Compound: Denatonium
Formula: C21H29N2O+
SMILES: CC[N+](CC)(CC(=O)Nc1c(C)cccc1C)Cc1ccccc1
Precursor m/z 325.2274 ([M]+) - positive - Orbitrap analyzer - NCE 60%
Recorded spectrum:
+++ (30-100%): 91.0541 [C7H7+], 86.0963 [C5H12N+]
++ (5-30%): 84.0806 [C5H10N+], 58.0650, 56.0494
+ (0-5%): 65.0384
